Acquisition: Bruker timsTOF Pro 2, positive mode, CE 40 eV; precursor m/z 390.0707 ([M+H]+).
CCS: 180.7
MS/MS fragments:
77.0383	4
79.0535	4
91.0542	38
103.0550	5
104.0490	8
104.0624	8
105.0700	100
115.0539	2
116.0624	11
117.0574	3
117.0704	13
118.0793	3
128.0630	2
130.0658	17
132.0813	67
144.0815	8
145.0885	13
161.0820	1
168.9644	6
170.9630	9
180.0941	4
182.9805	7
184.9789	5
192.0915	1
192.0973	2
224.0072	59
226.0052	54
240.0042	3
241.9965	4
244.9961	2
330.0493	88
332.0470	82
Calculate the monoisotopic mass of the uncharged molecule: 389.0627. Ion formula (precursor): C19H21BrNO3+. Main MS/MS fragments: 330.0493 C17H17BrNO+; 224.0072 C10H11BrN+; 132.0813 C9H10N+; 105.0700 C8H9+; 91.0542 C7H7+. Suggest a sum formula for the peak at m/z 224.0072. C10H11BrN+. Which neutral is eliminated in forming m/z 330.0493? C2H4O2. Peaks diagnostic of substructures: 91.0542 = benzyl/tropylium. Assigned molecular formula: C19H20BrNO3. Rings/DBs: 10. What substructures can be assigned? amide; methoxy; benzene ring; morpholine; aryl bromide. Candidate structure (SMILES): COC(C(=O)N1CCOC(c2ccc(Br)cc2)C1)c1ccccc1. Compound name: 1-[2-(4-bromophenyl)morpholin-4-yl]-2-methoxy-2-phenylethan-1-one.
